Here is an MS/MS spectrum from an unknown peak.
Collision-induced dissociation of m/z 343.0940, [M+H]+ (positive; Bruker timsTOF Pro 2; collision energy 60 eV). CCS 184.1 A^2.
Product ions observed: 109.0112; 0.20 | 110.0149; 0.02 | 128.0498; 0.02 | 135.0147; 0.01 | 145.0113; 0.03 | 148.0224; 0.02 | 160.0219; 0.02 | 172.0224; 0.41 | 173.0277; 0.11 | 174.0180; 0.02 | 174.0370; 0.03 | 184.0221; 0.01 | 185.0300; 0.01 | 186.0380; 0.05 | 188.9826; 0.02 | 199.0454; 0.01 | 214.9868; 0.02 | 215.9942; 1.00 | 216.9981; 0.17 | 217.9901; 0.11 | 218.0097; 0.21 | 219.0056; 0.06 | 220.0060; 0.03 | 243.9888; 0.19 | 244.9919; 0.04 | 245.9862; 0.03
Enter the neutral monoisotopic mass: 342.0861
The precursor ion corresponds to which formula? C18H19N2OS2+
Main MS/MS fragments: 243.9888 C12H6NOS2+; 218.0097 C11H8NS2+; 215.9942 C11H6NS2+; 174.0370 C10H8NS+; 172.0224 C10H6NS+
Give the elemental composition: C18H18N2OS2
How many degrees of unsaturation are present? 11
Substructure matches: amide; benzene ring; pyrrolidine; thiophene; thiazole
Identify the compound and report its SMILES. CC1CCC(C)N1C(=O)c1ccc(-c2nc3ccccc3s2)s1
